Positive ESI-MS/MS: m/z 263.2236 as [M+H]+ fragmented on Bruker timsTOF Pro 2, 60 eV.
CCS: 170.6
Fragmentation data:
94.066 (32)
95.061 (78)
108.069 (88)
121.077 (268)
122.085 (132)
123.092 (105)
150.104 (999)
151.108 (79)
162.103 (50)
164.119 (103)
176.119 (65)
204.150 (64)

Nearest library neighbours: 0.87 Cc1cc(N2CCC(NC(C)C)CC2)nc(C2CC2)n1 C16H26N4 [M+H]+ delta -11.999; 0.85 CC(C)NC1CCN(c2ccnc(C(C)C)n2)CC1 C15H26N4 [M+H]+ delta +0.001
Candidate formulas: C12H27FN4O (-2.2 ppm), C15H26N4 (+2.2 ppm), C14H30O4 (+7.3 ppm); 4 CHNOPSFCl formulas within 10 ppm
State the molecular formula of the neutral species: C15H26N4
Can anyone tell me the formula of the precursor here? C15H27N4+
Annotated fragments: 176.119 C10H14N3+; 164.119 C9H14N3+; 150.104 C8H12N3+; 123.092 C7H11N2+; 122.085 C7H10N2+; 121.077 C7H9N2+; 108.069 C6H8N2+; 95.061 C5H7N2+
RDBE: 5
Which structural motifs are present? secondary amine; piperidine; pyrimidine
Structure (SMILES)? CCc1nc(C)cc(N2CCC(NC(C)C)CC2)n1
